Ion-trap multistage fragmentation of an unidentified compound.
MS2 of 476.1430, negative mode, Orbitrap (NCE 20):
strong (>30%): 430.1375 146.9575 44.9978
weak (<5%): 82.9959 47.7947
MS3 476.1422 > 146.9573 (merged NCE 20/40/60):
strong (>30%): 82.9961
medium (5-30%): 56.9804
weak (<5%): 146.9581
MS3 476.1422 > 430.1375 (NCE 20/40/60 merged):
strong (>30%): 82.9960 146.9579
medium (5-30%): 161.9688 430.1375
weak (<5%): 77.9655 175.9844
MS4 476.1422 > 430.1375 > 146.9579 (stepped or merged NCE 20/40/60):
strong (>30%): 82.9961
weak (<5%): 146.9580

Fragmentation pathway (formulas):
C21H26N5O4S2- -(C17H23N5O2)-> C4H3O2S2-
C21H26N5O4S2- -(CH2O2)-> C20H24N5O2S2- -(C16H21N5)-> C4H3O2S2-
ADDUCT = [M+HCOO]-
FORMULA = C20H25N5O2S2
CLASS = Organoheterocyclic compounds > Pyridines and derivatives
SMILES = O=S(=O)(c1cccs1)N1CCCC2(C1)Nc1cccnc1N=C2NC1CCCC1
NAME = (Chimeric precursor selection)
